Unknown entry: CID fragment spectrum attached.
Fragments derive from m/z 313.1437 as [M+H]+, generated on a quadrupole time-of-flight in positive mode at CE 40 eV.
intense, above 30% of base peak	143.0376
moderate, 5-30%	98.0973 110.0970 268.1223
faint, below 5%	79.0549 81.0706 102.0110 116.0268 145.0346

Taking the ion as [M+H]+, the neutral mass is 313.1437 - 1.0073 = 312.1364 Da.
Accurate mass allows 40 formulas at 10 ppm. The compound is C14H21ClN4O2 (+3.6 ppm, 6 rings plus double bonds).
Interpretation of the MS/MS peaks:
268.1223 C13H19ClN3O+, loss of formamide (or NH3 + CO) (CH3NO)
143.0376 C6H8ClN2+, loss of C8H14N2O2
110.0970 C7H12N+, loss of C7H10ClN3O2
98.0973 C6H12N+, loss of C8H10ClN3O2
Matched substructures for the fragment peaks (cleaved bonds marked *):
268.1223 *C1(NC(=O)Cn2nc(C)c(Cl)c2C)CCCCC1
143.0376 *Cn1nc(C)c(Cl)c1C
98.0973 *NC1(*)CCCCC1
These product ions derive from c1(C)c(Cl)c(C)nn1CC(=O)NC1(C(N)=O)CCCCC1, molecular formula C14H21ClN4O2.
